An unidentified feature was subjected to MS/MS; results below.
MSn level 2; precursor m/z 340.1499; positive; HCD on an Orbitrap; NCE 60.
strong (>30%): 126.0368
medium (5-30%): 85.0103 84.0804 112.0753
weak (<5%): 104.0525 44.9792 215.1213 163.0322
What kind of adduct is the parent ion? [M+H]+. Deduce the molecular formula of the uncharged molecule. C16H25N3OS2. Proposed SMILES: Cc1nc(C)c(CN2CCCC(C(=O)N3CCSCC3)C2)s1.
